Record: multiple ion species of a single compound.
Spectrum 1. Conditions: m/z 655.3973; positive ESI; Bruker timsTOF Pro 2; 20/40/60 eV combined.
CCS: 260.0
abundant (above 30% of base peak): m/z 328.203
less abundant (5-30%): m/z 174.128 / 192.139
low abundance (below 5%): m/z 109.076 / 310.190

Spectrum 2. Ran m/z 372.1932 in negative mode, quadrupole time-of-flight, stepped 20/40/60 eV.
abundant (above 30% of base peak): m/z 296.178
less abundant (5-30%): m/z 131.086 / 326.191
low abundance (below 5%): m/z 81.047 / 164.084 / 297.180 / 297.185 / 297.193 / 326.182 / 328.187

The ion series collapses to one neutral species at 327.1950 from 655.3973 as [2M+H]+, 327.1950 from 372.1932 as [M+HCOO]-.
What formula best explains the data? C19H25N3O2
Fragment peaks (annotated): from the [M+HCOO]- precursor, 296.178 C18H22N3O-; 131.086 C10H11-
Proposed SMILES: Cc1n[nH]c(C)c1CC(=O)N1CCCC(CO)(c2ccccc2)C1
